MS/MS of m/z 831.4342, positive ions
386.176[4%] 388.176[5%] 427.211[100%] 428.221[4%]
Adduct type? [2M+Na]+. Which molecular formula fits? C24H28N4O2. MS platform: Bruker timsTOF Pro 2. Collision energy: 20/40/60 eV combined. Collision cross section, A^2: 279.5.
